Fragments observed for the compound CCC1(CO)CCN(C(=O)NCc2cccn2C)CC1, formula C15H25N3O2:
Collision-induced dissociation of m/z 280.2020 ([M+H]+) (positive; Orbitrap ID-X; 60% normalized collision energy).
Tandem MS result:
{"productMz": [53.038,55.054,56.049,67.054,69.070,70.065,81.069,84.080,93.057,94.065,96.044,109.101,114.055,126.127],
 "rel": [0.024,0.120,0.061,0.121,0.032,0.027,0.026,0.089,0.021,1.000,0.020,0.040,0.027,0.080],
 "label": ["C4H5+","C4H7+","C3H6N+","C5H7+","C5H9+","C4H8N+","C6H9+","C5H10N+","C6H7N+","C6H8N+","C5H6NO+","C8H13+","","C8H16N+"]}
